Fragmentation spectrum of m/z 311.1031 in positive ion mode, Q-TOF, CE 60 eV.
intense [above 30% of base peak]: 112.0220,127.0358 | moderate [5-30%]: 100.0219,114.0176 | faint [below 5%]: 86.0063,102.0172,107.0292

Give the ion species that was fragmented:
[M+H]+
State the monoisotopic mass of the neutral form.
310.0951
Precursor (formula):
C15H17F2N2OS+
Fragmentation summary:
127.0358 C7H5F2+; 112.0220 C5H6NS+; 100.0219 C4H6NS+
Formula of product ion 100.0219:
C4H6NS+
Which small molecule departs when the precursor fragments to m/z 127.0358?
C8H12N2OS
What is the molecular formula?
C15H16F2N2OS
What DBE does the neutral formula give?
8
Which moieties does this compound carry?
amide, benzene ring, thiazole, aryl fluoride
Any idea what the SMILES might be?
CCN(CCc1nccs1)C(=O)Cc1ccc(F)c(F)c1
